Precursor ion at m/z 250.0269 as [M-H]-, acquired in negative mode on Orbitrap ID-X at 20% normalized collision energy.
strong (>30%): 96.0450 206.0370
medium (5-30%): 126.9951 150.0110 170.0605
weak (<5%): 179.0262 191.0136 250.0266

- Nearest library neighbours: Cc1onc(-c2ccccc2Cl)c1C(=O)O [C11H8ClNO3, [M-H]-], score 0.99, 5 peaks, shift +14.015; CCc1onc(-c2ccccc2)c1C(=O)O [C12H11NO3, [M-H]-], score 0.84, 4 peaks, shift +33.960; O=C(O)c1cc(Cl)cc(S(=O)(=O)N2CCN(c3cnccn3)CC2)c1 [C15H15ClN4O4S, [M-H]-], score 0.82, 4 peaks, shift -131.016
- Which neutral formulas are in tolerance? C12H10ClNO3 (-3.0 ppm), C5H9F4N3O2S (-3.9 ppm), C13H5N3O3 (+4.3 ppm); 12 CHNOPSFCl formulas within 5 ppm
- Molecular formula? C12H10ClNO3
- Determine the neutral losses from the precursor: CO2 (carbon dioxide) to 206.0370
- Structure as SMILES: CCc1onc(-c2ccccc2Cl)c1C(=O)O
